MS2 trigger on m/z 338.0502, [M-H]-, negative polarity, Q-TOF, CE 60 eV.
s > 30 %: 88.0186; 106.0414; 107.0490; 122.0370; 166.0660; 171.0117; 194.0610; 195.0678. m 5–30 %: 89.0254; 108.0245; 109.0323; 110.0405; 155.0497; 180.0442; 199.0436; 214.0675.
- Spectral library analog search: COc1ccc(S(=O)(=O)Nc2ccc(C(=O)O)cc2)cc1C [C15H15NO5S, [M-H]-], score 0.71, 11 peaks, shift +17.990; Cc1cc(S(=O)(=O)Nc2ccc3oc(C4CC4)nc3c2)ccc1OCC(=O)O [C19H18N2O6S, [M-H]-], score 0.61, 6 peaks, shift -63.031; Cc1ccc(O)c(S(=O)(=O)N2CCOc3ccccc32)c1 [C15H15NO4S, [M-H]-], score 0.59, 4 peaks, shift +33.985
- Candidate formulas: C15H14FNO5S (-0.6 ppm), C11H10FN7O3S (+7.3 ppm), C11H18NO7PS (+9.8 ppm); 99 CHNOPSFCl formulas within 10 ppm
- From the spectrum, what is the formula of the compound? C15H14FNO5S
- Assign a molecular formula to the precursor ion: C15H13FNO5S-
- Exercise: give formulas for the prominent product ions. 171.0117 C7H7O3S-; 122.0370 C7H6O2-; 106.0414 C7H6O-
- Which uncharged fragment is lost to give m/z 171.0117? C8H6FNO2
- Structure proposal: COc1ccc(S(=O)(=O)Nc2ccc(C(=O)O)cc2F)cc1C
